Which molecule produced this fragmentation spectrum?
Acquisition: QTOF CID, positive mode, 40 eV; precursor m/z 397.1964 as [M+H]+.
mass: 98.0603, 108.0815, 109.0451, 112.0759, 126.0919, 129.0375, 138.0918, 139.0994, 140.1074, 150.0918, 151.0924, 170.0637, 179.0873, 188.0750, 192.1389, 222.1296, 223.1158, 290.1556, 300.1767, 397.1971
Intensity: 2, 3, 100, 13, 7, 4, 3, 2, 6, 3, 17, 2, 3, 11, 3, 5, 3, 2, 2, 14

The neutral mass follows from [M+H]+ as 397.1964 - 1.0073 = 396.1891 Da.
Neutral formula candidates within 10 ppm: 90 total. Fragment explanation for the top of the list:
C13H29FN8OS2 +0.4 ppm, 96%
C15H24F4N6O2 -1.4 ppm, 95%
C18H23F3N6O +1.5 ppm, 95%
C20H29FN2O3S +2.1 ppm, 100%
C14H30FN6O2PS +4.7 ppm, 100%
Tied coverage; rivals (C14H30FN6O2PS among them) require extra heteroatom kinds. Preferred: C20H29FN2O3S, +2.1 ppm, RDBE 7.
Main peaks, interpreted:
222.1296 C13H17FNO+, loss of C7H13NO2S
151.0924 C10H12F+, loss of C10H18N2O3S
140.1074 C8H14NO+, loss of C12H16FNO2S
126.0919 C7H12NO+, loss of C13H18FNO2S
112.0759 C6H10NO+, loss of C14H20FNO2S
109.0451 C7H6F+, loss of C13H24N2O3S; fluorobenzyl
Putative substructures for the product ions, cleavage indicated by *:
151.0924 *C(C)CCc1ccccc1F
109.0451 *Cc1ccccc1F
The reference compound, CN=S1(=O)CCC2(CC1)CN(C(=O)C(C)CCc1ccccc1F)CCO2, has the formula C20H29FN2O3S.
